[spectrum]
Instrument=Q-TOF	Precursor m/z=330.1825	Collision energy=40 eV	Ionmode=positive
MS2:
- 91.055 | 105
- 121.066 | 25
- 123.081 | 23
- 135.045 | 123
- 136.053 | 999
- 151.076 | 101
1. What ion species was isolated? [M+H]+
2. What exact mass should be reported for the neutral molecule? 329.1739
3. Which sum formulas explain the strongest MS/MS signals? 151.076 C9H11O2+; 135.045 C8H7O2+; 91.055 C7H7+
4. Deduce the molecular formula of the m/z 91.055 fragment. C7H7+
5. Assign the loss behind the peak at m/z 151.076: C9H13N3O
6. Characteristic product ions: 91.055 = benzyl/tropylium
7. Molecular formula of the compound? C18H23N3O3
8. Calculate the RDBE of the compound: 9
9. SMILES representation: COc1cccc(Cn2nccc2NC(=O)C2CCCC2)c1OC
10. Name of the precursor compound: N-{1-[(2,3-dimethoxyphenyl)methyl]-1H-pyrazol-5-yl}cyclopentanecarboxamide
